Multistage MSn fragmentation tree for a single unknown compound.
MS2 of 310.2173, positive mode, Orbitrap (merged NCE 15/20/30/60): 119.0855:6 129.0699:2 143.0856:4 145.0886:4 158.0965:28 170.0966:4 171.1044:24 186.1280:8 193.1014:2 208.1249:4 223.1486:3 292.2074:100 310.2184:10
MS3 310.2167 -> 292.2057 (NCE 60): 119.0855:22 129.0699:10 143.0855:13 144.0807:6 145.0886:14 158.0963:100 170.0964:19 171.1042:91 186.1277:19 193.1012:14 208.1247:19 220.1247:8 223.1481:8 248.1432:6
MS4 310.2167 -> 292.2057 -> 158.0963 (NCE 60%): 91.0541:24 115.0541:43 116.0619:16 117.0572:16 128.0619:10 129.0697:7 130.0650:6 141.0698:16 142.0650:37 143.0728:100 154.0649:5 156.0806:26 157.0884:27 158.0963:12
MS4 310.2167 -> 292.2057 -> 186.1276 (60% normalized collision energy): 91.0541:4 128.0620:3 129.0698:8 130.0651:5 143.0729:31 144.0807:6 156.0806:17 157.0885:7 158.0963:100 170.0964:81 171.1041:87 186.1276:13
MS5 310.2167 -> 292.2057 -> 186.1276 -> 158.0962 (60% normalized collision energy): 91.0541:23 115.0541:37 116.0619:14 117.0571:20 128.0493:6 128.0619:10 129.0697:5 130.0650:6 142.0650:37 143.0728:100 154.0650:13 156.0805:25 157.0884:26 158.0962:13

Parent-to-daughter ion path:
C21H28NO+ -(H2O)-> C21H26N+ -(C10H14)-> C11H12N+
C21H28NO+ -(H2O)-> C21H26N+ -(C8H10)-> C13H16N+ -(C2H4)-> C11H12N+
1. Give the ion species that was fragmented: [M+H]+
2. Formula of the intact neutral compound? C21H27NO
3. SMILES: Cc1cc(C)cc(C(O)(c2cc(C)cc(C)c2)C2CCCN2)c1
